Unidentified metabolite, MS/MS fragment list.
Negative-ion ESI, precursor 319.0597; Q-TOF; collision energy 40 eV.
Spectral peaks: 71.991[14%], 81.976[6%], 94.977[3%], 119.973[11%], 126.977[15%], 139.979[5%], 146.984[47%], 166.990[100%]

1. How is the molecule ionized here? [M-H]-
2. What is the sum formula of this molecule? C10H11F3N6OS
3. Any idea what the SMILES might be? Cc1nnc(CNC(=O)Nc2nc(C(F)(F)F)cs2)n1C
4. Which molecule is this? 3-[(4,5-dimethyl-4H-1,2,4-triazol-3-yl)methyl]-1-[4-(trifluoromethyl)-1,3-thiazol-2-yl]urea
